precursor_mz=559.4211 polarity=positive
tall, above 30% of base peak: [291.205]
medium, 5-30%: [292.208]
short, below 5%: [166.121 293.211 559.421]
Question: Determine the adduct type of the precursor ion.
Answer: [2M+Na]+
Question: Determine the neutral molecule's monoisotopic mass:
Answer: 268.2151
Question: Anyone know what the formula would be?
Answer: C15H28N2O2
Question: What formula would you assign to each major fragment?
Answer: 291.205 C15H28N2NaO2+
Question: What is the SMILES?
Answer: C(CCO)C1(C)CCCN1C(=O)NC1CCCCC1
Question: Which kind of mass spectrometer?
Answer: Bruker timsTOF Pro 2
Question: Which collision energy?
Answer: 20/40/60 eV combined
Question: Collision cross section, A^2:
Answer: 238.2
